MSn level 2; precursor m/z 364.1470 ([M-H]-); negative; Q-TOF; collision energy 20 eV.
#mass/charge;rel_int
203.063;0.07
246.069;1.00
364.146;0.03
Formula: C21H20FN3O2
Smiles: CC(Cc1ccccc1)n1cccc1C(=O)Nc1ccc(F)c(C(N)=O)c1
